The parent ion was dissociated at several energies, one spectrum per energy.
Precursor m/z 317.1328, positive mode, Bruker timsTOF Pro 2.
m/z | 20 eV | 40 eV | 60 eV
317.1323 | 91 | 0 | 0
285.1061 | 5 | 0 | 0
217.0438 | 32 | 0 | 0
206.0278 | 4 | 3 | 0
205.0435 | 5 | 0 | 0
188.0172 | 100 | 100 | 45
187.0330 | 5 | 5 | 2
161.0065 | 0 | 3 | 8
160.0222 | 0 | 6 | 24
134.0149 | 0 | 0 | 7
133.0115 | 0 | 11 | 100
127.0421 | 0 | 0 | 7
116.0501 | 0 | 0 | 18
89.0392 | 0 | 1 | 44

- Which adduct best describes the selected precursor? [M+H]+
- Determine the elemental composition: C17H20N2O2S
- SMILES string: COCCC1(C)CN(C(=O)c2ncsc2-c2ccccc2)C1
- Title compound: 4-[3-(2-methoxyethyl)-3-methylazetidine-1-carbonyl]-5-phenyl-1,3-thiazole
